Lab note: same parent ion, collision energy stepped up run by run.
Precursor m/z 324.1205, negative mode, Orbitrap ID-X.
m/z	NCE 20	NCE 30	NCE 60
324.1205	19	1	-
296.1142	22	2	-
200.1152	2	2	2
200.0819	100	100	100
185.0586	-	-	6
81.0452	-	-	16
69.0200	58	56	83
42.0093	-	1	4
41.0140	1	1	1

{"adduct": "[M-H]-", "fragments": "81.0452 C4H5N2-; 69.0200 CHN4-", "formula": "C15H15N7O2", "smiles": "Cn1ccnc1C(=O)c1ccc(NC(=O)CCn2cnnn2)cc1"}
